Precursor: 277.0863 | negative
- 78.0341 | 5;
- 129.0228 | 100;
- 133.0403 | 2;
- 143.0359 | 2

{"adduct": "[M-H]-", "candidate_formulas": "C13H15ClN4O (+0.5 ppm), C5H17Cl2FN8 (-0.5 ppm), C11H19FN2OS2 (+4.6 ppm), C13H17F3OS (-5.9 ppm), C11H19O6P (+5.9 ppm); 32 CHNOPSFCl formulas within 10 ppm", "formula": "C13H15ClN4O", "precursor_ion": "C13H14ClN4O-", "fragments": "129.0228 C5H6ClN2-; 78.0341 C5H4N-", "rdbe": "8", "groups": "amide, pyridine, pyrazole, aryl chloride", "smiles": "n1c(C)c(Cl)c(C)n1CC(=O)NCc1ccncc1", "instrument": "Bruker timsTOF Pro 2", "collision_energy": "40 eV", "ccs": "166.9"}
